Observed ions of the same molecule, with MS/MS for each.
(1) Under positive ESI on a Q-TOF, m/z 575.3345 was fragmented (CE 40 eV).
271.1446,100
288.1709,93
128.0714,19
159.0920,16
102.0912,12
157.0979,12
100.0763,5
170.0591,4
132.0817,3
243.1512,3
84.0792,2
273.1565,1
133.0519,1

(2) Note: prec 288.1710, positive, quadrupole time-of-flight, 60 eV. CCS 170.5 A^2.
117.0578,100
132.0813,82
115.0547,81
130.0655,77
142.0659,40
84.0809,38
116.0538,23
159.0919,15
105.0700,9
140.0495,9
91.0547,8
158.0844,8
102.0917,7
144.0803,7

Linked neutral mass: 287.1636 from 575.3345 as [2M+H]+, 287.1637 from 288.1710 as [M+H]+
1. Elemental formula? C16H21N3O2
2. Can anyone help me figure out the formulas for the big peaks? from the [M+H]+ precursor, 142.0659 C10H8N+, 132.0813 C9H10N+, 130.0655 C9H8N+, 117.0578 C8H7N+, 115.0547 C9H7+
3. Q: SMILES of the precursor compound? NC(Cc1c[nH]c2ccccc12)C(=O)N1CCCC(O)C1
4. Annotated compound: (2R)-2-amino-1-(3-hydroxypiperidin-1-yl)-3-(1H-indol-3-yl)propan-1-one
